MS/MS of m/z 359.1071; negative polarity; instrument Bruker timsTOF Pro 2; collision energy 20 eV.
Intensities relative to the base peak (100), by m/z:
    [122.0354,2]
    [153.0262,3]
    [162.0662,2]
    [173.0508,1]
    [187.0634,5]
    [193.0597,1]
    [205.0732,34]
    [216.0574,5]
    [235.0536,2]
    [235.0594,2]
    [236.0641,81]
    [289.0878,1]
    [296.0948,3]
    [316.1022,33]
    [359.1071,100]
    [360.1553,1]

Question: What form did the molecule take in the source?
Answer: [M-H]-
Question: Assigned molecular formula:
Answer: C16H14F2N6O2
Question: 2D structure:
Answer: c1cc(-c2noc(C3CC(=O)N(c4cnn(C)c4)C3)n2)cnc1C(F)F
